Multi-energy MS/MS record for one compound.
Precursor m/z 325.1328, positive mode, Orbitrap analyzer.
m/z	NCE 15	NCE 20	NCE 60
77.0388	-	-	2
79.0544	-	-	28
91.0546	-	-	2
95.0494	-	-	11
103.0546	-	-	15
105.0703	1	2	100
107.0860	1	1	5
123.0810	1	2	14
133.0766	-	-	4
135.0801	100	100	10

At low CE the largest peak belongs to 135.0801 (C9H11O+); by high CE, 105.0703 (C8H9+) is largest.
- Adduct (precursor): [M+H]+
- Product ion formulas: 135.0801 C9H11O+, 123.0810 C8H11O+, 105.0703 C8H9+, 103.0546 C8H7+, 79.0544 C6H7+
- Neutral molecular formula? C14H20N4O3S
- Any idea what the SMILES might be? n1nc(C(C)(C)S(C)(=O)=O)nn1Cc1cc(C)ccc1OC
